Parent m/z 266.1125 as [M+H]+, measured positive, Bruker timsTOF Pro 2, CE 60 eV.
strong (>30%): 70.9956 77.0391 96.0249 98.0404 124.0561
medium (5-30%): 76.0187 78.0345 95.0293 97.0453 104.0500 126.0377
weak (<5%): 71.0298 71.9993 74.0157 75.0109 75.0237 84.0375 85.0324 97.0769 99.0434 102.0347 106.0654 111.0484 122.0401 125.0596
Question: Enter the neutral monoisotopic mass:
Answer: 265.1049
Question: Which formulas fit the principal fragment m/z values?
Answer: 124.0561 C7H7FN+, 98.0404 C5H5FN+, 96.0249 C5H3FN+
Question: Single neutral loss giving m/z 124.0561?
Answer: C6H10N2S
Question: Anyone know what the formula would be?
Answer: C13H16FN3S
Question: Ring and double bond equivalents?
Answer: 7
Question: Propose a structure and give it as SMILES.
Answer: CCc1nc(CNC(C)c2cncc(F)c2)cs1
